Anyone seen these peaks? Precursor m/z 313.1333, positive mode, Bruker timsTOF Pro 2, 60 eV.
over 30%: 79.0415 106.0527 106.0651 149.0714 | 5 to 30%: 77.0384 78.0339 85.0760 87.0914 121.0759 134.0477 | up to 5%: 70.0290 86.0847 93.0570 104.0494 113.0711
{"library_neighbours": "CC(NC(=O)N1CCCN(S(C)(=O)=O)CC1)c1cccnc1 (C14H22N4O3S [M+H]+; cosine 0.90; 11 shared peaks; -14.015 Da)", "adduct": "[M+H]+", "neutral_mass": "312.1256", "candidate_formulas": "C13H20N4O3S (+1.3 ppm), C11H22FN2O5P (+3.2 ppm), C20H21ClO (-6.6 ppm), C10H24N4O3S2 (-9.5 ppm), C9H22ClN6O2P (+9.6 ppm); 42 CHNOPSFCl formulas within 10 ppm", "formula": "C13H20N4O3S", "rdbe": "6", "smiles": "CC(NC(=O)N1CCN(S(C)(=O)=O)CC1)c1cccnc1", "name": "4-methanesulfonyl-N-[1-(pyridin-3-yl)ethyl]piperazine-1-carboxamide"}
